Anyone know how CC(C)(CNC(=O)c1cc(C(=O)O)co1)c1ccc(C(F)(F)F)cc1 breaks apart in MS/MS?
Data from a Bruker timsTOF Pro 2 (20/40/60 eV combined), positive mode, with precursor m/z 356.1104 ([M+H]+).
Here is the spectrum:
92.9980 ; intensité 97 / 109.0455 ; intensité 196 / 120.9928 ; intensité 68 / 133.0457 ; intensité 53 / 139.0032 ; intensité 720 <C6H3O4+> /
156.0297 ; intensité 450 <C6H6NO4+> / 159.0424 ; intensité 999 / 168.0296 ; intensité 84 <C7H6NO4+> / 296.0921 ; intensité 117 <C17H14NO4+> / 316.0984 ; intensité 405 <C17H15FNO4+> /
336.1050 ; intensité 110 <C17H16F2NO4+> / 356.1107 ; intensité 165 <C17H17F3NO4+>
Ion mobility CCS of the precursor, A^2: 181.4
